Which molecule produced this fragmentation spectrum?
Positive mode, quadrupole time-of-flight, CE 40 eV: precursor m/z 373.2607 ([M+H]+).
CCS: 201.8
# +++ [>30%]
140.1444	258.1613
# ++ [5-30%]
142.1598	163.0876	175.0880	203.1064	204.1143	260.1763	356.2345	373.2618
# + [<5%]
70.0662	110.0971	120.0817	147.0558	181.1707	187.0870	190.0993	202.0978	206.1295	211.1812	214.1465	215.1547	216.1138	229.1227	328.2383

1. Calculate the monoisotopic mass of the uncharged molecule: 372.2525
2. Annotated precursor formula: C21H33N4O2+
3. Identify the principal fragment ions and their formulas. 356.2345 C21H30N3O2+, 258.1613 C15H20N3O+, 175.0880 C10H11N2O+, 163.0876 C9H11N2O+, 140.1444 C9H18N+
4. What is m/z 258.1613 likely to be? C15H20N3O+
5. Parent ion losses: H3N (ammonia) to 356.2345
6. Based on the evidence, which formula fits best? C21H32N4O2
7. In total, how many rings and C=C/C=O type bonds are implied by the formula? 8
8. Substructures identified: amide, lactam, tertiary amine, aniline nitrogen, benzene ring, piperazine
9. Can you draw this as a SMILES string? CC(C)(C)CN1CCCC(N2CCN(c3ccc(C(N)=O)cc3)CC2)C1=O
